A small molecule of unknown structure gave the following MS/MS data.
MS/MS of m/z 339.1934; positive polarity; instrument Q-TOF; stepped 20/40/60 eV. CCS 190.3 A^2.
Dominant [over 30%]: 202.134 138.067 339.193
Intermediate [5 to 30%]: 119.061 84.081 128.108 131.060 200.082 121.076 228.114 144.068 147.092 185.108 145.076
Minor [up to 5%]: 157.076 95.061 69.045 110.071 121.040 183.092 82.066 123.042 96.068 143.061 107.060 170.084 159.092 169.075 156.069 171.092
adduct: [M+H]+
fragments: 202.134 C12H16N3+, 138.067 C6H8N3O+, 131.060 C8H7N2+, 119.061 C7H7N2+, 84.081 C5H10N+
formula: C18H22N6O
rdbe: 11
groups: urea; pyridine; piperidine; pyrazole
smiles: Cc1n[nH]c(C)c1NC(=O)N1CCC(c2c[nH]c3ncccc23)CC1
